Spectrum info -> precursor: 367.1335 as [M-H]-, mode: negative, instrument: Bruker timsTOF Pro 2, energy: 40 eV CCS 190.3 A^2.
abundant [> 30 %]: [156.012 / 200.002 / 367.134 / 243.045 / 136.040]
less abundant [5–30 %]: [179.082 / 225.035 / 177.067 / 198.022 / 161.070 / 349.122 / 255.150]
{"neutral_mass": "368.1406", "precursor_ion": "C17H23N2O5S-", "fragments": "349.122 C17H21N2O4S-, 243.045 C9H11N2O4S-, 198.022 C8H8NO3S-, 156.012 C6H6NO2S-, 136.040 C7H6NO2-", "neutral_losses": "H2O (water) to 349.122", "formula": "C17H24N2O5S", "rdbe": "7", "groups": "amide; alcohol; sulfonamide; benzene ring; morpholine", "smiles": "c1cc(S(N)(=O)=O)ccc1C(=O)N1CCOCC1C1CCCCC1O", "name": "4-[3-(2-hydroxycyclohexyl)morpholine-4-carbonyl]benzene-1-sulfonamide"}
